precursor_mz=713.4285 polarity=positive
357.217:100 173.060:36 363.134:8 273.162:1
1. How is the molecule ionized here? [2M+H]+
2. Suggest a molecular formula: C21H28N2O3
3. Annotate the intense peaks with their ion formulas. 357.217 C21H29N2O3+, 173.060 C11H9O2+
4. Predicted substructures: amide; tertiary amine; benzene ring; piperazine; furan
5. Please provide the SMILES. Cc1cc2occ(C(=O)N3CCN(C4CCOCC4)CC3C)c2cc1C
6. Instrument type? Bruker timsTOF Pro 2
7. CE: stepped 20/40/60 eV
8. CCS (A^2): 268.1
